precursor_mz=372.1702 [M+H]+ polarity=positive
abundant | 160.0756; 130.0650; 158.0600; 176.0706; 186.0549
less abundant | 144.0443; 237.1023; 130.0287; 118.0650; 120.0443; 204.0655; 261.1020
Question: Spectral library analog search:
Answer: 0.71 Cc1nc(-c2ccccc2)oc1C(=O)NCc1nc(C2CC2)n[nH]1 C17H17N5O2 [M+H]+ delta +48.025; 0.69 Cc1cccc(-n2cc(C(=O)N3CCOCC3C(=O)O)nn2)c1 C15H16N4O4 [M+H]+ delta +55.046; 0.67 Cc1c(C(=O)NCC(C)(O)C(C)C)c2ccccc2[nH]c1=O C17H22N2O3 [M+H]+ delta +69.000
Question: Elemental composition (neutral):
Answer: C23H21N3O2
Question: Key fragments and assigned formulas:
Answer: 160.0756 C10H10NO+, 158.0600 C10H8NO+, 130.0650 C9H8N+
Question: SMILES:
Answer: CC1(CC(=O)Nc2ccccc2)Nc2ccccc2C(=O)N1c1ccccc1
Question: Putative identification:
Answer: 2-(2-Methyl-4-oxo-3-phenyl-1,2,3,4-tetrahydro-2-quinazolinyl)-N-phenylacetamide
Question: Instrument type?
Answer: Orbitrap ID-X
Question: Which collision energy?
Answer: 60% (normalized)
